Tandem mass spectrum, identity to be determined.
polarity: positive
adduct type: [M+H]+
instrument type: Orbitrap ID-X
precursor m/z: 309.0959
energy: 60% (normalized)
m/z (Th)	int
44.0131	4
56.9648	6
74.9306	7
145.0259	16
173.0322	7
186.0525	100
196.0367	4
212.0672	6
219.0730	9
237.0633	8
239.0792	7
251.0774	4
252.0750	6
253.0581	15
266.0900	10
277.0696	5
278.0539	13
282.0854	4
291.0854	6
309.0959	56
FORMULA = C14H11F3N4O
SMILES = Cc1n[nH]c(=O)c2nn(-c3cccc(C(F)(F)F)c3)c(C)c12
